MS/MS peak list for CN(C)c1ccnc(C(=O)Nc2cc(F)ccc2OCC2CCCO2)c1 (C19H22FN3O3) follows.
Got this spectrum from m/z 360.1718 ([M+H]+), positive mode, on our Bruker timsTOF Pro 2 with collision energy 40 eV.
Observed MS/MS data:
High [> 30 %]: [121.076 [C7H9N2+]]
Mid [5–30 %]: [258.104 [C14H13FN3O+]]
Low [≤ 5 %]: [94.066 106.053 [C6H6N2+] 149.071 [C8H9N2O+] 360.171 [C19H23FN3O3+]]
